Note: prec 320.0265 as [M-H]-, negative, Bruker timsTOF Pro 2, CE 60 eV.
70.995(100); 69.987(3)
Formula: C14H12ClN3O2S
Smiles: Cc1nnsc1C(=O)NC(C)c1cc2cc(Cl)ccc2o1
